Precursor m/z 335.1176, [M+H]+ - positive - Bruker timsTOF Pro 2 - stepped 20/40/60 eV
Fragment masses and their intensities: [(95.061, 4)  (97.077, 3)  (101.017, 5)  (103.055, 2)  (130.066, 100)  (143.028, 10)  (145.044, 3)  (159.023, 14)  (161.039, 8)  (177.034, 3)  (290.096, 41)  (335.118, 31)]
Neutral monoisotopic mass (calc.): 334.1100
Can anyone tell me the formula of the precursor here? C15H19N4O3S+
Top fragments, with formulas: 290.096 C14H16N3O2S+, 143.028 C5H7N2OS+, 130.066 C9H8N+, 101.017 C3H5N2S+, 95.061 C5H7N2+
Name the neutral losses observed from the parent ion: CH3NO (formamide (or NH3 + CO)) to 290.096
Formula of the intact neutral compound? C15H18N4O3S
Predicted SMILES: Cc1nc(S(=O)(=O)N2Cc3ccccc3CC2C(N)=O)cn1C
